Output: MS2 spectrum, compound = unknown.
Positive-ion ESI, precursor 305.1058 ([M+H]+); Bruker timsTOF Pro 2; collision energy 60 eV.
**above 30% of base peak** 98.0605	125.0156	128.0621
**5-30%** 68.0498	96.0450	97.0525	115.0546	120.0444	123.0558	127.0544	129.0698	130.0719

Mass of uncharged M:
304.0979
Give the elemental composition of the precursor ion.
C16H18ClN2O2+
For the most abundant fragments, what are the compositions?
128.0621 C10H8+, 125.0156 C7H6Cl+, 98.0605 C5H8NO+
Peak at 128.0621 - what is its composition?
C10H8+
Which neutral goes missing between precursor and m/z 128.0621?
C6H10ClN2O2
List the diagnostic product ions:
125.0156 = chlorobenzyl
From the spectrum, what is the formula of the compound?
C16H17ClN2O2
Anyone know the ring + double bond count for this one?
9
Functional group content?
amide, benzene ring, aryl chloride
Predicted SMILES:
C(=O)(NC1(Cc2cccc(Cl)c2)CC1)c1oc(C)nc1C
